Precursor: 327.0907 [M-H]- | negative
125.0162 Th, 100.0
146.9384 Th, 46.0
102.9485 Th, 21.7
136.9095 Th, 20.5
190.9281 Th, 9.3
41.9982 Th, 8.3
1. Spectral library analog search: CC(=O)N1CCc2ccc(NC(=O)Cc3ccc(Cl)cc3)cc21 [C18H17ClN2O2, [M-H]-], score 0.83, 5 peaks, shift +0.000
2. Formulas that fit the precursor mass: C18H17ClN2O2 (+0.4 ppm), C17H17N2O3P (+0.9 ppm), C13H20ClF3N2S (-2.5 ppm), C14H18FN2O4P (-2.6 ppm), C12H17F4N2O2P (+4.9 ppm); 32 CHNOPSFCl formulas within 5 ppm
3. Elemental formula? C18H17ClN2O2
4. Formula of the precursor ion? C18H16ClN2O2-
5. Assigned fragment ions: 125.0162 C7H6Cl-, 41.9982 CNO-
6. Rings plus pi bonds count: 11
7. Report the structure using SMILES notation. c1ccccc1N1CC(NC(=O)Cc2ccc(Cl)cc2)CC1=O
8. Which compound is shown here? 2-(4-chlorophenyl)-N-(5-oxo-1-phenylpyrrolidin-3-yl)acetamide
9. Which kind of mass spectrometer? Orbitrap ID-X
10. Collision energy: NCE 30%
